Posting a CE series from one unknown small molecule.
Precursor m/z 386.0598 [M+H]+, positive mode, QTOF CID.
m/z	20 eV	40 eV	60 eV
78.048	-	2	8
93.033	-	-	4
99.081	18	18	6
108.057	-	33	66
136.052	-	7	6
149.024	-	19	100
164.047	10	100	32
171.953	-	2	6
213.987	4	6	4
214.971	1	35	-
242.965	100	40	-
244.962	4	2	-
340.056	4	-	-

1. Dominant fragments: 242.965 C9H8BrO3+, 214.971 C8H8BrO2+, 164.047 C9H8O3+, 108.057 C7H8O+, 99.081 C6H11O+
2. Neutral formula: C16H20BrNO5
3. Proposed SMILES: COc1ccc(C(NC(=O)C2OC(C)CC2C)C(=O)O)cc1Br
